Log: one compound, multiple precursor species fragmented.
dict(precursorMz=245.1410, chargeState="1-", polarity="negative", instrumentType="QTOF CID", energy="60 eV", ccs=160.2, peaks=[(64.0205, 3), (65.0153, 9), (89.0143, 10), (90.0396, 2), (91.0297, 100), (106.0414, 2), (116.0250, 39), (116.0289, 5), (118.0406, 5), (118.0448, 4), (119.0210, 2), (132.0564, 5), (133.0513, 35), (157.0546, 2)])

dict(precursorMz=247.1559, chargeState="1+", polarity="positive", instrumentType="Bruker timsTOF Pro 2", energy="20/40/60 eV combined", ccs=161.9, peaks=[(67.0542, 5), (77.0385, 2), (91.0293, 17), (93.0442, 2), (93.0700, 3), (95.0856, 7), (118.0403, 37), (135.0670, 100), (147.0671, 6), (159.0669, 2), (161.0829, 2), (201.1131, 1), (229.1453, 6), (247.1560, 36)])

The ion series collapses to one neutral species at 246.1483 from 245.1410 as [M-H]-, 246.1486 from 247.1559 as [M+H]+.
1. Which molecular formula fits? C13H18N4O
2. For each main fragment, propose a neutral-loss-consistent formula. from the [M+H]+ precursor, 229.1453 C13H17N4+, 135.0670 C6H7N4+, 118.0403 C6H4N3+, 95.0856 C7H11+, 91.0293 C5H3N2+
3. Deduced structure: N#Cc1ccc(NC(CO)CC2CCC2)nc1N
